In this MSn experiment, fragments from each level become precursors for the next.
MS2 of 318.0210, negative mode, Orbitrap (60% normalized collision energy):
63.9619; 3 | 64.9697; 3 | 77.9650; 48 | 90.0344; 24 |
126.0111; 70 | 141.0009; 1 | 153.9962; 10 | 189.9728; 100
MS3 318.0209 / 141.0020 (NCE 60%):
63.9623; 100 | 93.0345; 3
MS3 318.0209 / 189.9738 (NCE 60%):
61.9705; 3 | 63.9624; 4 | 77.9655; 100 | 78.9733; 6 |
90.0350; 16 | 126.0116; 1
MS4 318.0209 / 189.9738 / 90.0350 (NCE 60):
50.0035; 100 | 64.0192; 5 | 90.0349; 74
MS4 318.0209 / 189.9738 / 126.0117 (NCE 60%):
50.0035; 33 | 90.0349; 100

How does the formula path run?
C12H13ClNO5S-, minus C6H8ClNO3 gives C6H5O2S-
C12H13ClNO5S-, minus C6H8O3 gives C6H5ClNO2S-, minus ClHO2S gives C6H4N-
adduct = [M-H]-
formula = C12H14ClNO5S
smiles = O=C(O)C1(O)CCCN(S(=O)(=O)c2ccccc2Cl)C1
